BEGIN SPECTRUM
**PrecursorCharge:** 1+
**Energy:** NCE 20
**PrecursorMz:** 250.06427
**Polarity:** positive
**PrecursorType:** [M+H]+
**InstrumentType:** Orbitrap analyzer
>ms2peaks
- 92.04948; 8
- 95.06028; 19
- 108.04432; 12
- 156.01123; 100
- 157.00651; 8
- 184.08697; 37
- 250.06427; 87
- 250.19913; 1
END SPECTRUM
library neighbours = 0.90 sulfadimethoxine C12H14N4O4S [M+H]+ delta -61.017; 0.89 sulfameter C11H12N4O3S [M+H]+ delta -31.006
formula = C11H11N3O2S
fragments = 157.00651 C5H5N2O2S+; 156.01123 C6H6NO2S+; 95.06028 C5H7N2+
groups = aniline nitrogen; sulfonamide; benzene ring; pyridine
smiles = Nc1ccc(S(=O)(=O)Nc2ccccn2)cc1
name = sulfapyridine
